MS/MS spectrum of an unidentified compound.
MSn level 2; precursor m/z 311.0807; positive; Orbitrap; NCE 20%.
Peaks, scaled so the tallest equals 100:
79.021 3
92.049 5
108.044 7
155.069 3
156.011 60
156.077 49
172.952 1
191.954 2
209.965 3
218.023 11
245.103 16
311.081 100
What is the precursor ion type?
[M+H]+
Based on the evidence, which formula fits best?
C12H14N4O4S
Structure, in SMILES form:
COc1cc(NS(=O)(=O)c2ccc(N)cc2)nc(OC)n1
Compound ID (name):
sulfadimethoxine
